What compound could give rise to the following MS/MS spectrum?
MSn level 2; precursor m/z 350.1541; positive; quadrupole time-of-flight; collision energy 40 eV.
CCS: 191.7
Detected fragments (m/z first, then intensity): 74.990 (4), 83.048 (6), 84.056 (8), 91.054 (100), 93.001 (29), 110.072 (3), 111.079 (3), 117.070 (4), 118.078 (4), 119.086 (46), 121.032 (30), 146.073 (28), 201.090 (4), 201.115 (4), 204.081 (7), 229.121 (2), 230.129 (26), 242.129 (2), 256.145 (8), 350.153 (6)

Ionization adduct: [M+H]+. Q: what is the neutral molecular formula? C17H23N3O3S. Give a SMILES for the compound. CCC(C(=O)Nc1cnn(CCS(=O)(=O)CC)c1)c1ccccc1.
